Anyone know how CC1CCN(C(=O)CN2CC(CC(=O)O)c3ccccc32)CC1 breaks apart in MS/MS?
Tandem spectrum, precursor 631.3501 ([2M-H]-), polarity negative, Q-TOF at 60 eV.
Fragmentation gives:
**strong (over 30%)** 188.0714 / 271.1810 / 315.1706
**medium (5 to 30%)** 106.0668 / 124.0766 / 130.0653 / 142.0653 / 172.0776 / 186.0565 / 285.1503 / 285.1592
**weak (up to 5%)** 92.0505 / 144.0459 / 144.0799
CCS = 247.9
